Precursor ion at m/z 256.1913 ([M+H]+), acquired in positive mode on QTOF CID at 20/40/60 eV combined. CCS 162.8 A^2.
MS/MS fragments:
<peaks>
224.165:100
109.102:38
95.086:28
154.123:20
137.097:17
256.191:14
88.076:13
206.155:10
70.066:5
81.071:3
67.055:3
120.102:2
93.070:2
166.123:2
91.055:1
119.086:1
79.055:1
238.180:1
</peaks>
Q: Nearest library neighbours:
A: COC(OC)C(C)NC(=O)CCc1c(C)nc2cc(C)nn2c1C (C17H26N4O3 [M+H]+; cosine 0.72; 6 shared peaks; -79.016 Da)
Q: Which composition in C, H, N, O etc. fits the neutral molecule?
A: C14H25NO3
Q: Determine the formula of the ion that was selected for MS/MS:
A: C14H26NO3+
Q: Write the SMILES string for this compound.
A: COC(C)(CO)CNC(=O)CC1CC2CCC1C2
Q: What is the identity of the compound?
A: 2-{bicyclo[2.2.1]heptan-2-yl}-N-(3-hydroxy-2-methoxy-2-methylpropyl)acetamide
